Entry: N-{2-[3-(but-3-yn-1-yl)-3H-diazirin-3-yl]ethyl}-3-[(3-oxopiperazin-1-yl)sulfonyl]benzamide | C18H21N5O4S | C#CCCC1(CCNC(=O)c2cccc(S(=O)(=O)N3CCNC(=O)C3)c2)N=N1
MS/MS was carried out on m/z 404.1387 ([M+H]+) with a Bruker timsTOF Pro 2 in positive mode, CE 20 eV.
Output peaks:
77.0389=4[C6H5+] 91.0544=7[C7H7+] 93.0703=10[C7H9+] 168.9965=7[C7H5O3S+] 238.0653=3 239.0508=3 256.0760=3 267.0445=100[C11H11N2O4S+] 268.0752=9[C11H14N3O3S+] 269.0419=7 284.0706=6[C11H14N3O4S+] 285.0575=5 296.0711=11[C12H14N3O4S+] 319.1117=3[C16H19N2O3S+] 348.1370=5[C17H22N3O3S+] 376.1334=12[C18H22N3O4S+] 404.1393=5[C18H22N5O4S+]
